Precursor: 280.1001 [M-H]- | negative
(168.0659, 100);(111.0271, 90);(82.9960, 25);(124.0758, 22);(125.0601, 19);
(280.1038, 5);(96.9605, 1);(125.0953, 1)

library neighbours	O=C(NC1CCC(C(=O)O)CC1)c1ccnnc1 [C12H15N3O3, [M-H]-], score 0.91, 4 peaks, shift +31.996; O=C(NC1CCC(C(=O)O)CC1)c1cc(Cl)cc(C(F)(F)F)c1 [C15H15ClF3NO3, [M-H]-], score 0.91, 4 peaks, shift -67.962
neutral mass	281.1086
formula	C14H19NO3S
smiles	CCc1ccsc1C(=O)NC1CCC(C(=O)O)CC1
instrument	Bruker timsTOF Pro 2
collision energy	40 eV
ccs	167.9
